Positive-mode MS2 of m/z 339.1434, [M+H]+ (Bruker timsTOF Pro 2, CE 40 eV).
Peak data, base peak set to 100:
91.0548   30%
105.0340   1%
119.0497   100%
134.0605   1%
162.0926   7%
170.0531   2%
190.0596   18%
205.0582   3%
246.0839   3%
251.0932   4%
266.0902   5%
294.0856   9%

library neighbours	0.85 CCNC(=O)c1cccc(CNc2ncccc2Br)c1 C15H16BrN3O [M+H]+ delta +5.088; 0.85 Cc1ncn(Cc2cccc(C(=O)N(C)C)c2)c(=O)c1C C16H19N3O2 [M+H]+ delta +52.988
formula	C16H17F3N4O
precursor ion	C16H18F3N4O+
fragments	294.0856 C14H11F3N3O+; 190.0596 C7H7F3N3+; 162.0926 C10H12NO+; 119.0497 C8H7O+; 91.0548 C7H7+
neutral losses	C2H7N (dimethylamine or ethylamine) to 294.0856
smiles	CCNC(=O)c1cccc(CNc2nc(C)cc(C(F)(F)F)n2)c1
name	N-ethyl-3-({[4-methyl-6-(trifluoromethyl)pyrimidin-2-yl]amino}methyl)benzamide
